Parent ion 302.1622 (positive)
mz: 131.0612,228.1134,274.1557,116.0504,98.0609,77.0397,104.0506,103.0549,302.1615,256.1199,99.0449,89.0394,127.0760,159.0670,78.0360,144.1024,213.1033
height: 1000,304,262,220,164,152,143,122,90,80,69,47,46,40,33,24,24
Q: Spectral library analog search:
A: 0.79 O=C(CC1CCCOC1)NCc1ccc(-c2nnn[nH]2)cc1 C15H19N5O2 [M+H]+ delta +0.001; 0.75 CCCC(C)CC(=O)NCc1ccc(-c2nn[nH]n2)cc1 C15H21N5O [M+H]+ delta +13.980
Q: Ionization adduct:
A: [M+H]+
Q: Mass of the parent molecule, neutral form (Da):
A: 301.1539
Q: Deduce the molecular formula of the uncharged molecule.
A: C15H19N5O2
Q: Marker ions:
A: 77.0397 = phenyl
Q: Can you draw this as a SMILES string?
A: CCOC1CC(C(=O)NCc2ccc(-c3nnn[nH]3)cc2)C1
Q: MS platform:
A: Bruker timsTOF Pro 2
Q: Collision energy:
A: stepped 20/40/60 eV
Q: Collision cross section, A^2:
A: 180.6
